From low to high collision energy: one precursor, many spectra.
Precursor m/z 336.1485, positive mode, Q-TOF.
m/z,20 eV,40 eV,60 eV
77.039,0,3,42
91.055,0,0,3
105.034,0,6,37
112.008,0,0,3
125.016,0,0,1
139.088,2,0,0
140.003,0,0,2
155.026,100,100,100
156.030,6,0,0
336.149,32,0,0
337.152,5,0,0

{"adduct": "[M+H]+", "fragments": "155.026 C8H8ClO+; 105.034 C7H5O+; 77.039 C6H5+", "formula": "C17H22ClN3O2", "smiles": "COc1ccc(CN2CCCC(c3nnc(C)o3)C2C)cc1Cl"}
